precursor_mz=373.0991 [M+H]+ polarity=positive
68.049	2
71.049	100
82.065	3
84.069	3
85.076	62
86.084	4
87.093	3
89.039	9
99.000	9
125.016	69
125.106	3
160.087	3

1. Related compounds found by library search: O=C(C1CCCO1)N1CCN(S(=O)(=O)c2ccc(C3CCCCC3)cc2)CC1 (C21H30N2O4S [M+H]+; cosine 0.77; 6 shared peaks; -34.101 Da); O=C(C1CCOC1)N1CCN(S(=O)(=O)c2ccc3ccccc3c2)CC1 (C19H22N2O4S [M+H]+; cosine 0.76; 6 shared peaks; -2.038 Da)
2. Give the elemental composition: C16H21ClN2O4S
3. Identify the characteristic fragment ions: 125.016 = chlorobenzyl
4. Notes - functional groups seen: amide, sulfonamide, benzene ring, piperazine, aryl chloride
5. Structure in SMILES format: Cc1ccc(Cl)cc1S(=O)(=O)N1CCN(C(=O)C2CCCO2)CC1
6. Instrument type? Bruker timsTOF Pro 2
7. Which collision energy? 60 eV
8. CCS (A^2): 184.1
